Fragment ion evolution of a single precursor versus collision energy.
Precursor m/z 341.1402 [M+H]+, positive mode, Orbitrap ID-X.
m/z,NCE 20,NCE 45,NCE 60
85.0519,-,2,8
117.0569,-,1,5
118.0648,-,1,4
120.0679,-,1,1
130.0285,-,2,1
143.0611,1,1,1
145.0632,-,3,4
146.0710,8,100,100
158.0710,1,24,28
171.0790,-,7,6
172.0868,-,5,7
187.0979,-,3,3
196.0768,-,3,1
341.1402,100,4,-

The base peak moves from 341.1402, C18H18FN4O2+, at the lowest energy to 146.0710, C8H8N3+, at the highest.
fragments	158.0710 C9H8N3+; 146.0710 C8H8N3+
formula	C18H17FN4O2
smiles	O(CC(=O)NCCn1cc(-c2ccncc2)cn1)c1ccc(F)cc1
